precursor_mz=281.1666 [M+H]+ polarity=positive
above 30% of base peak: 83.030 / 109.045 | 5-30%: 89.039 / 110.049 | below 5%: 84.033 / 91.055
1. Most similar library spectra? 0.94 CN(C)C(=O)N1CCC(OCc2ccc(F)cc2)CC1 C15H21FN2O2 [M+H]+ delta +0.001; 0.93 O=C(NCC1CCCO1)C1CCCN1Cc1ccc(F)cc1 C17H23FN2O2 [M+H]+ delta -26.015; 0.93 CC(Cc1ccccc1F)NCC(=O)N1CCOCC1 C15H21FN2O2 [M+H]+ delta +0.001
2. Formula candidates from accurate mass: C17H25ClO (-0.2 ppm), C15H21FN2O2 (+2.2 ppm), C10H22ClFN6 (+5.3 ppm), C18H20N2O (+6.3 ppm), C12H25FN2O2S (-9.8 ppm); 13 CHNOPSFCl formulas within 10 ppm
3. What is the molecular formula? C15H21FN2O2
4. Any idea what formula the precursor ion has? C15H22FN2O2+
5. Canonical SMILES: COc1ccc(F)cc1CNC1CCN(C(C)=O)CC1
6. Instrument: Bruker timsTOF Pro 2
7. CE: 60 eV
8. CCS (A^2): 165.1
